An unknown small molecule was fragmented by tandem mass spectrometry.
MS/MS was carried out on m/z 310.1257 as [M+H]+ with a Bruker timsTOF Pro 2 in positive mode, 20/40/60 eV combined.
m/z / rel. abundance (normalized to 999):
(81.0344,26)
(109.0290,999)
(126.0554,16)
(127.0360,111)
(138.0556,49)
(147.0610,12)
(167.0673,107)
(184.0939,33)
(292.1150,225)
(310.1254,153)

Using [M+H]+, the arithmetic 310.1257 - 1.0073 gives 309.1184 Da for M.
With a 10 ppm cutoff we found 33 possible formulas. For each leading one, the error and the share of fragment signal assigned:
C11H15N7O4 -0.4 ppm, 100%
C16H17F2NO3 +2.5 ppm, 100%
C9H14F3N7O2 +7.5 ppm, 100%
Tie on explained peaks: C16H17F2NO3 vs C11H15N7O4. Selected C16H17F2NO3 at +2.5 ppm, RDBE 8.
MS2 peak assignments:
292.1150 C16H16F2NO2+, loss of water (H2O)
184.0939 C10H12F2N+, loss of C6H6O3
167.0673 C10H9F2+, loss of C6H9NO3
127.0360 C7H5F2+, loss of C9H13NO3
Which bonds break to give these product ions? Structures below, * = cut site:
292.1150 *CC(CNC(=O)c1occc1C)Cc1ccc(F)c(F)c1
184.0939 *CC(CN*)Cc1ccc(F)c(F)c1
167.0673 *CC(C*)Cc1ccc(F)c(F)c1
127.0360 *Cc1ccc(F)c(F)c1
Hence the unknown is c1(CC(CO)CNC(=O)c2occc2C)ccc(F)c(F)c1, corresponding to C16H17F2NO3.
